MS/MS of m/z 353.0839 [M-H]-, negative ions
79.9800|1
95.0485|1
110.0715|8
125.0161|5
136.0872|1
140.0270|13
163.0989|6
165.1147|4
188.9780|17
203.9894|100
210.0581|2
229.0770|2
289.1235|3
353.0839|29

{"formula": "C15H19ClN4O2S", "rdbe": "8", "smiles": "CCc1nc2n(n1)CC(NS(=O)(=O)c1cccc(Cl)c1C)CC2", "instrument": "Bruker timsTOF Pro 2", "collision_energy": "40 eV", "ccs": "182.4"}
